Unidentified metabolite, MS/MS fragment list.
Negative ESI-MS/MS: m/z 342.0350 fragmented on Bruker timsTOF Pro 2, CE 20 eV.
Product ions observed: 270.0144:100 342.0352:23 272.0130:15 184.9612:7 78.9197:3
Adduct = [M-H]-
Formula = C14H18BrNO4
Smiles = COc1cc(C(=O)N(CCC(=O)O)C(C)C)ccc1Br
